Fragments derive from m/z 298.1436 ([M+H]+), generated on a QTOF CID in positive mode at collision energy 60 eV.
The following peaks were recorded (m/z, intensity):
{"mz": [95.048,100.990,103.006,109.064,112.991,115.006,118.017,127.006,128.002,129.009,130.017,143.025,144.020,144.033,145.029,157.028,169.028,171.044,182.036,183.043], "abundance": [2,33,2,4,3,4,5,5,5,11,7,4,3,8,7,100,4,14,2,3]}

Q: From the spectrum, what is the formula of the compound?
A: C13H20ClN5O
Q: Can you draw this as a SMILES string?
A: CC(=O)NC(C)C1CCN(c2ncnc(N)c2Cl)CC1
Q: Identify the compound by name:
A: N-{1-[1-(6-amino-5-chloropyrimidin-4-yl)piperidin-4-yl]ethyl}acetamide
